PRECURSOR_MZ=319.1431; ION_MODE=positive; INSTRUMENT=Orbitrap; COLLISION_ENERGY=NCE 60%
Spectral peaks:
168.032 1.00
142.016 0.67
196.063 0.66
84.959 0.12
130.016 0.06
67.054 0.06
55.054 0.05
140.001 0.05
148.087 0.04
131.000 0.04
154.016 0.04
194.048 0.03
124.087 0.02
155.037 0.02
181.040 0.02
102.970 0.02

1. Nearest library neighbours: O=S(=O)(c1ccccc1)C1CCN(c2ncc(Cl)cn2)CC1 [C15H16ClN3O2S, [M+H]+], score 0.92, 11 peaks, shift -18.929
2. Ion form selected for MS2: [M+H]+
3. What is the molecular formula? C15H19ClN6
4. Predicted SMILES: n1cc(C)cnc1N(C)C1CCCN(c2ncc(Cl)cn2)C1
